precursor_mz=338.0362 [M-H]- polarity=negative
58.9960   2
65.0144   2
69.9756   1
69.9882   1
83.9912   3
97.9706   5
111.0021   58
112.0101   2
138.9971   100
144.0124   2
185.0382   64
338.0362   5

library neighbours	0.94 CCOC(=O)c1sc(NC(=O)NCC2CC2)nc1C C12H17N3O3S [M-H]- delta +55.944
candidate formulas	C8H14F4N3O3PS (+1.5 ppm), C14H14ClN3O3S (-2.8 ppm), C13H11F2N5S2 (+3.2 ppm), C21H10NO2P (-4.2 ppm), C18H5F4N3 (+4.5 ppm); 54 CHNOPSFCl formulas within 5 ppm
formula	C14H14ClN3O3S
fragments	138.9971 C5H3N2OS-; 111.0021 C4H3N2S-
smiles	CCOC(=O)c1sc(NC(=O)Nc2cccc(Cl)c2)nc1C
instrument	Orbitrap ID-X, MSn scans merged into one pseudo-MS2
collision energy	stepped or merged NCE 15/20/40/60
